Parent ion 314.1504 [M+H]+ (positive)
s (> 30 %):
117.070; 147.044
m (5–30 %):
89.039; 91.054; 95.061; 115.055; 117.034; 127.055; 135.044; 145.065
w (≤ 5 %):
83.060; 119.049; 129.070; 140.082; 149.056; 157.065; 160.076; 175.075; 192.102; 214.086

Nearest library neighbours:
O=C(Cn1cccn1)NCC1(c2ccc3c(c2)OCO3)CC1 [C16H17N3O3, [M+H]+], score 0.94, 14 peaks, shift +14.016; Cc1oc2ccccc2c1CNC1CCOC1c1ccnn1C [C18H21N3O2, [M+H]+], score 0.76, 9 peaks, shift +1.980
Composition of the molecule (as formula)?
C17H19N3O3
Ring/double-bond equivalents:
10
Q: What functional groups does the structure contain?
amide; benzene ring; pyrazole
Proposed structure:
Cc1cnn(CC(=O)NCC2(c3ccc4c(c3)OCO4)CC2)c1
State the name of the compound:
N-{[1-(1,3-dioxaindan-5-yl)cyclopropyl]methyl}-2-(4-methyl-1H-pyrazol-1-yl)acetamide
Which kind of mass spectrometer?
Bruker timsTOF Pro 2
Collision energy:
40 eV
CCS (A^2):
174.2
